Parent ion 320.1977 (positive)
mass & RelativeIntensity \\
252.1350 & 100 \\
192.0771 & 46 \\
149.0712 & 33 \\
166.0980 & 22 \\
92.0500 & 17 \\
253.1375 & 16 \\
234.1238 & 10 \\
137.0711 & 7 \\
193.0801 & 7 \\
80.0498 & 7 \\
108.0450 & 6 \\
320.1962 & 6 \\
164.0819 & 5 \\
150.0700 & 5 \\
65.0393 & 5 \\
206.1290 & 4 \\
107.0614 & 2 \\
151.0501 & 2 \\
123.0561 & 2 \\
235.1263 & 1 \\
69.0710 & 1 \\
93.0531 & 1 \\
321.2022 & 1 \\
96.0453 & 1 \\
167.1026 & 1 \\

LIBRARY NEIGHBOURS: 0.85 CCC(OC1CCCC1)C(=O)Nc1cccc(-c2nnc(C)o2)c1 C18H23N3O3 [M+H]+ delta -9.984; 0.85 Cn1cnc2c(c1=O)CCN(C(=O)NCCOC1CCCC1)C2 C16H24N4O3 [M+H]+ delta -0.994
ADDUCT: [M+H]+
CANDIDATE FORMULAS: C10H25N9OS (+0.5 ppm), C17H25N3O3 (+2.6 ppm), C12H23F2N7O (-8.7 ppm), C22H25NO (-10.0 ppm); 17 CHNOPSFCl formulas within 10 ppm
FORMULA: C17H25N3O3
PRECURSOR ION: C17H26N3O3+
SMILES: CCC(OC1CCCC1)C(=O)N1CCc2c(ncn(C)c2=O)C1
INSTRUMENT: Bruker timsTOF Pro 2
COLLISION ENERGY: stepped 20/40/60 eV
CCS: 179.3
